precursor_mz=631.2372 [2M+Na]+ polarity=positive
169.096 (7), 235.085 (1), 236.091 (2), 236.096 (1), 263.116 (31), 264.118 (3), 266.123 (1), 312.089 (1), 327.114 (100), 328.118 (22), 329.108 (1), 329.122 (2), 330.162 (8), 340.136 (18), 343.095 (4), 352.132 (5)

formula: C16H20N2O2S
smiles: Cc1cc(C(=O)NCCCS(C)=O)c2nccc(C)c2c1
instrument: Bruker timsTOF Pro 2
collision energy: 40 eV
ccs: 238.0
